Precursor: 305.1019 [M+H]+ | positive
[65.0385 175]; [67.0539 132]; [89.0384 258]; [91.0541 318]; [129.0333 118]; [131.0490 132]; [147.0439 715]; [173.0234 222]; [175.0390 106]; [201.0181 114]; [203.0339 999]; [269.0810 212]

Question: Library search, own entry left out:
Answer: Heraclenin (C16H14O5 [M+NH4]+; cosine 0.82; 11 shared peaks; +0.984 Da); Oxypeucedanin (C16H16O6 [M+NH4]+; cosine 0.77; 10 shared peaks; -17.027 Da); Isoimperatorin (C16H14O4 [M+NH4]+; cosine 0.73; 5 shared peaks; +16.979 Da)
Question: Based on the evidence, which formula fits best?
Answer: C16H16O6
Question: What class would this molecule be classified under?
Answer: Furanocoumarins
Question: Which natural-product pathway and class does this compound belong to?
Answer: Shikimates and Phenylpropanoids > Coumarins
Question: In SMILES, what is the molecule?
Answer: CC(C)(O)C(O)COc1c2occc2cc2ccc(=O)oc12
Question: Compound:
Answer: Heraclenol
Question: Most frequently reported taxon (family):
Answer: Rutaceae
Question: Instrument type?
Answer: Orbitrap ID-X, MSn scans merged into one pseudo-MS2
Question: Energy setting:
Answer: merged NCE 20/30/40/60
